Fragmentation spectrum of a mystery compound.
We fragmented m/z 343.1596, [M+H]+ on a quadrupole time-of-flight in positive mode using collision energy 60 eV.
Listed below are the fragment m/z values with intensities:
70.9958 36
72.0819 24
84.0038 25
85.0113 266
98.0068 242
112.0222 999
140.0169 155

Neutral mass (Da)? 342.1514
Elemental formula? C18H22N4OS
Sum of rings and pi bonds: 10
Molecular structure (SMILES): CN(C)CCn1ccc2ccc(NC(=O)CCc3cscn3)cc21
